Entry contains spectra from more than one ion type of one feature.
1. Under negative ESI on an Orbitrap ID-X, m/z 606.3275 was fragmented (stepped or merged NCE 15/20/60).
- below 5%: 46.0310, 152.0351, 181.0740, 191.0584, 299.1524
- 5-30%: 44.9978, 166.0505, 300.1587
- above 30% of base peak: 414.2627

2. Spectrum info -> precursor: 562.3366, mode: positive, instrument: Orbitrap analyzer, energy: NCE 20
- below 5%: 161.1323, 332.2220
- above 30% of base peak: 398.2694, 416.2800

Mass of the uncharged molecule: 561.3293 from 606.3275 as [M+HCOO]-, 561.3293 from 562.3366 as [M+H]+.
- Proposed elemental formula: C31H47NO8
- Note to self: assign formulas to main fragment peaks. from the [M+HCOO]- precursor, 414.2627 C25H36NO4-; 300.1587 C18H22NO3-; 166.0505 C8H8NO3-; 44.9978 CHO2-
- Translate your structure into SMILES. CC=C(C)C(O)C(C)C=C(C)C=CCC(C)=CCc1nc(OC)c(OC)c(OC2OC(C)C(O)C(O)C2O)c1C
- Give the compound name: 3'-Deoxytalopiericidin A1
